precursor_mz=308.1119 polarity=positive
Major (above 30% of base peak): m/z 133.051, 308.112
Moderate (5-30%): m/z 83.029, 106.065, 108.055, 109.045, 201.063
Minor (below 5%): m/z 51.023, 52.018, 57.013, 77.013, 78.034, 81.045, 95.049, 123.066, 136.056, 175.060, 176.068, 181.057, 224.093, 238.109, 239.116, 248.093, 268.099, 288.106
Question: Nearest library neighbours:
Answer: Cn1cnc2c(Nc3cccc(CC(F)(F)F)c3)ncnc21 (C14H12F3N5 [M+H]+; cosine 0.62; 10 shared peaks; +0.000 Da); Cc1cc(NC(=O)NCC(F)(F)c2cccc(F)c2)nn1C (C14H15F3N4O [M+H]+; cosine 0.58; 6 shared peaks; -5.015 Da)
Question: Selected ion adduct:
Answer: [M+H]+
Question: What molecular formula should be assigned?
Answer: C14H12F3N5
Question: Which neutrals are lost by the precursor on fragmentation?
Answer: FH (hydrogen fluoride) to 288.106
Question: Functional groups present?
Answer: aniline nitrogen; benzene ring; pyrazole; pyrimidine; trifluoromethyl
Question: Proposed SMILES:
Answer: Cn1ncc2c(Nc3cccc(CC(F)(F)F)c3)ncnc21
Question: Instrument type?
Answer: Orbitrap ID-X, MSn scans merged into one pseudo-MS2
Question: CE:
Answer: stepped or merged NCE 20/40/60
